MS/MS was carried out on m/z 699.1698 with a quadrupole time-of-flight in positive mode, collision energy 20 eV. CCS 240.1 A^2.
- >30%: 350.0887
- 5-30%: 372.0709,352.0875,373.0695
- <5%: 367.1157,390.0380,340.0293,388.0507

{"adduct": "[2M+H]+", "formula": "C17H19NO3S2"}
